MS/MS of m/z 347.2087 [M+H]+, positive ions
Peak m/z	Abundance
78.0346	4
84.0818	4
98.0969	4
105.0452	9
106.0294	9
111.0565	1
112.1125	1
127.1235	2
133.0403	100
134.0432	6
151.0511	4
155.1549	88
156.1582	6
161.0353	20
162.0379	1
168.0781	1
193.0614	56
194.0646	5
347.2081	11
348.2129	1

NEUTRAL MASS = 346.2005
FORMULA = C18H26N4O3
GROUPS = ester, methoxy, tertiary amine, urea, pyridine, pyrrolidine
SMILES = CCN1CCC2CCC(C1)N2C(=O)Nc1cccc(CC(=O)OC)n1
INSTRUMENT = Bruker timsTOF Pro 2
COLLISION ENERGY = stepped 20/40/60 eV
